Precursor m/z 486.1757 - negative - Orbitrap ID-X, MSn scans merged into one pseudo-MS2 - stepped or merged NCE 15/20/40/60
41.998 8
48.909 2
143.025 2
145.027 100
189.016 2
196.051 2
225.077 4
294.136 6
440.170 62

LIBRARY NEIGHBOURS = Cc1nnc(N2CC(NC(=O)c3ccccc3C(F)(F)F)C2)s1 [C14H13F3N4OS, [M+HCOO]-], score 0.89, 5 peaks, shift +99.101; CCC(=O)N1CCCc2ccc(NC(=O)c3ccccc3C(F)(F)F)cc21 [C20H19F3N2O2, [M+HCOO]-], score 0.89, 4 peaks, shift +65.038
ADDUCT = [M+HCOO]-
NEUTRAL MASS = 441.1776
FORMULA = C23H22F3N5O
FRAGMENTS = 440.170 C23H21F3N5O-; 145.027 C7H4F3-; 41.998 CNO-
RDBE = 14
SMILES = CN1CCN(c2ccc(-c3cccc(NC(=O)c4ccc(C(F)(F)F)cc4)c3)nn2)CC1
